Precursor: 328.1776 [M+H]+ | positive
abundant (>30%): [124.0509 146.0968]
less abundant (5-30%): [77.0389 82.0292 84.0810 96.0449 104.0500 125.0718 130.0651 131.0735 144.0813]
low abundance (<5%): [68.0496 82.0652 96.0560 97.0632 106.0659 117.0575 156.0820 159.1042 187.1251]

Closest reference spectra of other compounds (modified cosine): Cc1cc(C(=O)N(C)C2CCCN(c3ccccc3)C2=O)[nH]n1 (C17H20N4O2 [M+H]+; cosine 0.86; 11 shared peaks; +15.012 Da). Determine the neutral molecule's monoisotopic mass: 327.1695. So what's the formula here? C17H21N5O2. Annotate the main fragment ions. 146.0968 C10H12N+, 144.0813 C10H10N+, 124.0509 C5H6N3O+, 104.0500 C7H6N+, 84.0810 C5H10N+. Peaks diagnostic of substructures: 84.0810 = tetrahydropyridinium (piperidine type); 77.0389 = phenyl. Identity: N-methyl-2-(1-methyl-1H-1,2,3-triazol-5-yl)-N-(2-oxo-1-phenylpiperidin-3-yl)acetamide. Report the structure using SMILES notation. C(=O)(Cc1cnnn1C)N(C)C1CCCN(c2ccccc2)C1=O. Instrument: Bruker timsTOF Pro 2. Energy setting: 60 eV. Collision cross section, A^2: 177.9.
